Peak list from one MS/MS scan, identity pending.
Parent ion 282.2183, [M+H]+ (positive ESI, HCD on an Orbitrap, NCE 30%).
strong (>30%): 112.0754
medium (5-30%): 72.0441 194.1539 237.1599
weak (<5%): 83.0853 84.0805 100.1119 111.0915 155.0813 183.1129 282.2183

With [M+H]+ as the ion type, we get M = 282.2183 - 1.0073 = 281.2110.
We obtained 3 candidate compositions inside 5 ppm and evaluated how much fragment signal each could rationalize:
C8H27N9S 0.0 ppm, 13%
C12H28FN3O3 -1.6 ppm, 6%
C15H27N3O2 +2.5 ppm, 100%
The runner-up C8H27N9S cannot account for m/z 112.0754, which C15H27N3O2 explains as C6H10NO+.
Most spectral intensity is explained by C15H27N3O2; it sits at +2.5 ppm with RDBE 4.
The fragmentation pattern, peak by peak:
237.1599 C13H21N2O2+, loss of dimethylamine or ethylamine (C2H7N)
194.1539 C12H20NO+, loss of C3H8N2O
112.0754 C6H10NO+, loss of C9H18N2O
83.0853 C6H11+, loss of C9H17N3O2
72.0441 C3H6NO+, loss of C12H22N2O
Fragment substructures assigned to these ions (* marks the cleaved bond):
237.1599 *C(=O)N1CCC(C(=O)NC2CCCCC2)CC1
194.1539 *CCC(CC*)C(=O)NC1CCCCC1
83.0853 *C1CCCCC1
72.0441 *C(=O)N(C)C
Best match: C1(C(=O)NC2CCCCC2)CCN(C(=O)N(C)C)CC1 [C15H27N3O2]
